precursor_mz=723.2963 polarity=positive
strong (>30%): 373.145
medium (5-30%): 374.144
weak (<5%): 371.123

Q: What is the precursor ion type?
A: [2M+Na]+
Q: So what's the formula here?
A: C20H19FN4O
Q: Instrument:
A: Bruker timsTOF Pro 2
Q: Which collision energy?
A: 40 eV
Q: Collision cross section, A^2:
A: 282.5
